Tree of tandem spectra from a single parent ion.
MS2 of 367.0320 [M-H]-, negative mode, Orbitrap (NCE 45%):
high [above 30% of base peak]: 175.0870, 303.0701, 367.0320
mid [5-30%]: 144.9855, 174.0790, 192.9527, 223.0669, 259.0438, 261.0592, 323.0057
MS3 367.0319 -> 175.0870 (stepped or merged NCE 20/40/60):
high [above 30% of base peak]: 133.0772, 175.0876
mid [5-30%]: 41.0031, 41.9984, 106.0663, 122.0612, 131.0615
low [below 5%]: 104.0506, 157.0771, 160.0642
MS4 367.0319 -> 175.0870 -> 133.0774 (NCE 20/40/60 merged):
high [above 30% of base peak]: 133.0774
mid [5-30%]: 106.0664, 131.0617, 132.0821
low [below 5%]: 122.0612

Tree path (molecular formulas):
C16H13ClFN2O3S- -(C6H2ClFO2S)-> C10H11N2O- -(C2H2O)-> C8H9N2-
{"formula": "C16H14ClFN2O3S", "smiles": "c1cc(NS(=O)(=O)c2cc(F)cc(Cl)c2)cc2c1CN(C(C)=O)C2"}
